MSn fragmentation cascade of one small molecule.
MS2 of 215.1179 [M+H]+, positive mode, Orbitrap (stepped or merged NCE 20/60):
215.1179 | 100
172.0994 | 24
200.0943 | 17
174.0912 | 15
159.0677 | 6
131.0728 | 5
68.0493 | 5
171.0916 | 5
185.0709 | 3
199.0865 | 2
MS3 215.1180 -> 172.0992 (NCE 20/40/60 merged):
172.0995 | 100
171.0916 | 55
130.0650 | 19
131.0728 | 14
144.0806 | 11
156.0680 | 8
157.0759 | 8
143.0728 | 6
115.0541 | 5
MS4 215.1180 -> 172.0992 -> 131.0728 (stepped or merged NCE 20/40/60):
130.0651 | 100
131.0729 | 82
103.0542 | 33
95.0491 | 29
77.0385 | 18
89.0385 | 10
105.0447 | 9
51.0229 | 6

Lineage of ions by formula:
C13H15N2O+ -(C2H3O)-> C11H12N2+ -(C2H3N)-> C9H9N+
formula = C13H14N2O
np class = Alkaloids / Tryptophan alkaloids
name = harmaline
smiles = COc1ccc2c3c([nH]c2c1)C(C)=NCC3
main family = Nitrariaceae
